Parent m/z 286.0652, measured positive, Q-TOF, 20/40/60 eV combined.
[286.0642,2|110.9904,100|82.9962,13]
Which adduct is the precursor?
[M+H]+
Neutral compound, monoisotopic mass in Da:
285.0572
Determine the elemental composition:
C14H11N3O2S
Fragmentation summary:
82.9962 C4H3S+
Proposed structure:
CC(=O)Nc1ccc(-c2noc(-c3ccsc3)n2)cc1
